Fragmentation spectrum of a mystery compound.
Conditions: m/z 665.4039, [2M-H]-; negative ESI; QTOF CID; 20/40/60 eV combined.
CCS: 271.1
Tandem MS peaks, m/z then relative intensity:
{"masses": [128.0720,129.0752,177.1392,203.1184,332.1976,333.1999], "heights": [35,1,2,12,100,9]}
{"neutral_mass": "333.2052", "precursor_ion": "C36H53N6O6-", "formula": "C18H27N3O3", "smiles": "C(C(=O)N1CCC(C)(C(=O)O)C1)c1c(C)nc(C(C)CC)nc1C"}
